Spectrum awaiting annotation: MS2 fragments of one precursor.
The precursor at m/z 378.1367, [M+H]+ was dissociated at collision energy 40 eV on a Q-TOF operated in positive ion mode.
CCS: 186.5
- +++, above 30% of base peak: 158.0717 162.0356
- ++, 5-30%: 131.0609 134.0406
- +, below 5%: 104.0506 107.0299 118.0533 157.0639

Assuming [M+H]+, subtracting the adduct gives 378.1367 - 1.0073 = 377.1294 Da for the neutral.
Mass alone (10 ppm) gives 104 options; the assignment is C20H16FN5O2, error +1.6 ppm, RDBE 15.
Annotated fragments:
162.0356 C9H5FNO+, loss of C11H12N4O
158.0717 C9H8N3+, loss of C11H9FN2O2
134.0406 C8H5FN+, loss of C12H12N4O2
Hit: 3-(4-fluorophenyl)-5-methyl-N-{[2-(1H-pyrazol-1-yl)pyridin-3-yl]methyl}-1,2-oxazole-4-carboxamide, C20H16FN5O2, Cc1onc(-c2ccc(F)cc2)c1C(=O)NCc1cccnc1-n1cccn1
